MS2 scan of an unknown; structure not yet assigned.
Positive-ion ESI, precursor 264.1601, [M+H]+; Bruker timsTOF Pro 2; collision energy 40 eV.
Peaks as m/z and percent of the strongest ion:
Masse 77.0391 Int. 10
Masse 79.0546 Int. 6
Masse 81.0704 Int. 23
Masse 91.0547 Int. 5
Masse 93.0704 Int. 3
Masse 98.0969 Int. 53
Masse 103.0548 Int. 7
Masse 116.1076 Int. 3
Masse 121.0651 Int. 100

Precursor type [M+H]+; M(neutral) = 264.1601 - 1.0073 = 263.1528 Da.
Filtering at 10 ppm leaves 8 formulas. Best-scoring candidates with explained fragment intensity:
C8H21N7OS 0.0 ppm, 42%
C15H21NO3 +2.6 ppm, 100%
C9H22N5O2P +6.5 ppm, 42%
C13H18FN5 -6.8 ppm, 100%
Coverage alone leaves C15H21NO3 and C13H18FN5 tied. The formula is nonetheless C15H21NO3 (+2.6 ppm, RDBE 6).
Can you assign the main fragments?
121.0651 C8H9O+, loss of C7H13NO2
103.0548 C8H7+, loss of C7H15NO3
98.0969 C6H12N+, loss of C9H10O3
91.0547 C7H7+, loss of C8H15NO3; benzyl/tropylium
81.0704 C6H9+, loss of C9H13NO3
79.0546 C6H7+, loss of C9H15NO3
77.0391 C6H5+, loss of C9H17NO3; phenyl
Each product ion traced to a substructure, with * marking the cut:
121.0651 *Cc1ccc(C)c(O)c1
103.0548 *Cc1ccc(C)c(*)c1
98.0969 *NC1CCCCC1*
91.0547 *c1ccc(C)c(*)c1
Structure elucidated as Cc1ccc(CC(=O)NC2CCCCC2O)cc1O; its formula is C15H21NO3.
